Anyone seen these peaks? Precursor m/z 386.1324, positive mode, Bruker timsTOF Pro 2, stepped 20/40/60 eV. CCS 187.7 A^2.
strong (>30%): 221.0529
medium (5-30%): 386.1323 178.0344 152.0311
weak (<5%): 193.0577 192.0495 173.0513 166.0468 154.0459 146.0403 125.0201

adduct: [M+H]+
neutral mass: 385.1238
candidate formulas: C20H17F2N3O3 (+3.4 ppm), C28H16FN (-4.0 ppm), C11H25ClN7O2PS (+9.0 ppm); 120 CHNOPSFCl formulas within 10 ppm
formula: C20H17F2N3O3
fragments: 221.0529 C11H7F2N2O+, 178.0344 C9H4F2N2+
rdbe: 13
smiles: COc1ccc2c(c1)N(C(=O)c1cc(C)n(-c3ccc(F)cc3F)n1)CCO2
